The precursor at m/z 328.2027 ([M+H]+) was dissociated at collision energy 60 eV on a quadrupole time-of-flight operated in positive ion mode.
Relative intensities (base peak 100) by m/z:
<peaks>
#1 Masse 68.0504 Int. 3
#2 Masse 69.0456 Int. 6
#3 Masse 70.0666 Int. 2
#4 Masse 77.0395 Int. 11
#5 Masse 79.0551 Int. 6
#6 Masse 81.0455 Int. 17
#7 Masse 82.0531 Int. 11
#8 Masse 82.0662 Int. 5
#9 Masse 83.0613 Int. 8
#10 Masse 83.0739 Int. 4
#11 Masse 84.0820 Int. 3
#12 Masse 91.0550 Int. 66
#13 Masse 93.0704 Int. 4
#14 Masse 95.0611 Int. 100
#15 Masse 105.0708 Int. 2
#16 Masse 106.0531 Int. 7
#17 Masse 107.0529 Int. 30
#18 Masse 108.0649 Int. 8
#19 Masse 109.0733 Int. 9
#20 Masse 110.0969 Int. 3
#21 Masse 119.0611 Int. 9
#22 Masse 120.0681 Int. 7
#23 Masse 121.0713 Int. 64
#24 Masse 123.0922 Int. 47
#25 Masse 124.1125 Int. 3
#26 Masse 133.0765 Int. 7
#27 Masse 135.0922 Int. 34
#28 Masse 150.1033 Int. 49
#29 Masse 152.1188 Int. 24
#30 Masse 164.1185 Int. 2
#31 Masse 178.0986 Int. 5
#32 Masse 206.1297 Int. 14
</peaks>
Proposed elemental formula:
C19H25N3O2
Molecular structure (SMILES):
C(CC)(Oc1ccccc1C)C(=O)N1CCCC(c2ncc[nH]2)C1
